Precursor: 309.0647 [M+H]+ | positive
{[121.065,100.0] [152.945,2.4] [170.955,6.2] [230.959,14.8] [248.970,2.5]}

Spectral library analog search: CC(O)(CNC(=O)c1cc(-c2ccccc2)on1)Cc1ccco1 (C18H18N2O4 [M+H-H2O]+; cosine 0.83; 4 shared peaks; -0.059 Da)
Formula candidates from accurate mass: C8H16F3N2O3PS (+0.9 ppm), C12H12N4O4S (-1.6 ppm), C17H12ClF3 (-1.8 ppm), C13H13F4O2P (-4.9 ppm); 39 CHNOPSFCl formulas within 5 ppm
Best-fit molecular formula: C12H12N4O4S
Which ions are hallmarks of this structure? 121.065 = methoxybenzyl
Degree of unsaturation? 9
Which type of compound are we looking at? Organoheterocyclic compounds > Azoles > Thiazoles
Name: AR-A014418
Structure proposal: COc1ccc(CNC(=O)Nc2ncc([N+](=O)[O-])s2)cc1
Instrument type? Orbitrap ID-X
Which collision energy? NCE 15%
